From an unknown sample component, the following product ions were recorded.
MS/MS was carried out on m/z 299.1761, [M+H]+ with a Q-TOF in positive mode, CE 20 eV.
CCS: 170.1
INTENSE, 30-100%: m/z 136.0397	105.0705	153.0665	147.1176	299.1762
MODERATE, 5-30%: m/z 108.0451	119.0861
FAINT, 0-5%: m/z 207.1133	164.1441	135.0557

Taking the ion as [M+H]+, the neutral mass is 299.1761 - 1.0073 = 298.1688 Da.
Considering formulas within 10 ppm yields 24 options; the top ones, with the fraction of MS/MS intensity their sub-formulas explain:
C15H23FN2O3 -1.5 ppm, 100%
C18H22N2O2 +2.3 ppm, 100%
C13H23ClN6 +5.2 ppm, 100%
C15H26N2O2S -9.0 ppm, 100%
C18H22N2O2 and C13H23ClN6 tie on the fragments. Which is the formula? C18H22N2O2 (+2.3 ppm, RDBE 9).
Main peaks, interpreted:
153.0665 C7H9N2O2+, loss of C11H14
147.1176 C11H15+, loss of C7H8N2O2
136.0397 C7H6NO2+, loss of C11H17N
119.0861 C9H11+, loss of C9H12N2O2
108.0451 C6H6NO+, loss of C12H17NO
Structural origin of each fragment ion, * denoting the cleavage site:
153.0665 *NC(=O)c1conc1C1CC1
147.1176 *CC(C)(C)c1cccc(C)c1
136.0397 *C(=O)c1conc1C1CC1
108.0451 *c1conc1C1CC1
Annotation: Cc1cccc(C(C)(C)CNC(=O)c2conc2C2CC2)c1, C18H22N2O2
